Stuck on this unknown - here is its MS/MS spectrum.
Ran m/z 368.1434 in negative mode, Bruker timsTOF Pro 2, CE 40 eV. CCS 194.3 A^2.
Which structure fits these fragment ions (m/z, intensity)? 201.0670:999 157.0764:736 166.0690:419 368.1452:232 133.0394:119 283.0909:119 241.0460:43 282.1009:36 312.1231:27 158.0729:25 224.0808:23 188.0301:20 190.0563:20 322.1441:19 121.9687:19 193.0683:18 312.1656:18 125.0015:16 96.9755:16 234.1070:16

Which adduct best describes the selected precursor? [M-H]-. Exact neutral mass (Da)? 369.1511. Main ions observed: 201.0670 C11H9N2O2-, 166.0690 C9H12NS-, 157.0764 C10H9N2-. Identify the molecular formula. C20H23N3O2S. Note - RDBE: 11. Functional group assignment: amide; lactam; benzene ring; thiazole. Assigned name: 5-(2-cyclohexyl-1,3-thiazole-4-carbonyl)-3-methyl-2,3,4,5-tetrahydro-1H-1,5-benzodiazepin-2-one. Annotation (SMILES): CC1CN(C(=O)c2csc(C3CCCCC3)n2)c2ccccc2NC1=O.
